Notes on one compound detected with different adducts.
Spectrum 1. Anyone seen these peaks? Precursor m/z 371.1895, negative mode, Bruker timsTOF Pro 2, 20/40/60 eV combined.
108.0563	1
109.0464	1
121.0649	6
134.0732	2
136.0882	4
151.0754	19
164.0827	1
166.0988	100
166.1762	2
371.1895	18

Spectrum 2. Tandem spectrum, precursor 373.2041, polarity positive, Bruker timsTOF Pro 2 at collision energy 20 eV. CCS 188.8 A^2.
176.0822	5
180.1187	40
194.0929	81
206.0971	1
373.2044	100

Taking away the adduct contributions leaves 372.1968 from 371.1895 as [M-H]-; 372.1968 from 373.2041 as [M+H]+.
Q: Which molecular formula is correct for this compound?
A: C20H25FN4O2
Q: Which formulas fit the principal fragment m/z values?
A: from the [M+H]+ precursor, 194.0929 C9H12N3O2+, 180.1187 C11H15FN+, 176.0822 C9H10N3O+
Q: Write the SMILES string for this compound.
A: Cn1nc(C2CCCO2)cc1NC(=O)N1CCCC1Cc1cccc(F)c1
Q: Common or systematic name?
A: 2-[(3-fluorophenyl)methyl]-N-[1-methyl-3-(oxolan-2-yl)-1H-pyrazol-5-yl]pyrrolidine-1-carboxamide
